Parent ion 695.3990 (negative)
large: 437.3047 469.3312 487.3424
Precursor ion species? [M+HCOO]-. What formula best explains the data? C36H58O10. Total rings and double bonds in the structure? 8. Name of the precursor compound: Pedunculoside. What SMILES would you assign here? CC1CCC2(C(=O)OC3OC(CO)C(O)C(O)C3O)CCC3(C)C(=CCC4C5(C)CCC(O)C(C)(CO)C5CCC43C)C2C1(C)O. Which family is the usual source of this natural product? Aquifoliaceae. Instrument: Orbitrap ID-X. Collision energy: NCE 60.
